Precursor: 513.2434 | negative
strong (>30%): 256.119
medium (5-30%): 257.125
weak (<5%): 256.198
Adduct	[2M-H]-
Formula	C12H19NO5
Fragments	256.119 C12H18NO5-
Rdbe	4
Instrument	Bruker timsTOF Pro 2
Collision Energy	20 eV
Ccs	221.8
